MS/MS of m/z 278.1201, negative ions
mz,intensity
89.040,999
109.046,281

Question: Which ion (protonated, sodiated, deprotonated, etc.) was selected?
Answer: [M-H]-
Question: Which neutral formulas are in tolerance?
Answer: C15H18FNO3 (+1.1 ppm), C8H18FN7OS (-1.4 ppm), C9H19FN5O2P (+4.8 ppm), C15H21NO2S (-6.9 ppm), C8H21N7S2 (-9.3 ppm); 18 CHNOPSFCl formulas within 10 ppm
Question: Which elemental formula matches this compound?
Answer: C15H18FNO3
Question: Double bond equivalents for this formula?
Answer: 7
Question: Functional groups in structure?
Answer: carboxylic acid, amide, benzene ring, piperidine, aryl fluoride
Question: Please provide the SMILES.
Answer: Cc1c(F)cccc1C(=O)N1CCC(C(=O)O)C(C)C1
Question: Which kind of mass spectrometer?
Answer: Bruker timsTOF Pro 2
Question: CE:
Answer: 60 eV
Question: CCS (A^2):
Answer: 169.1
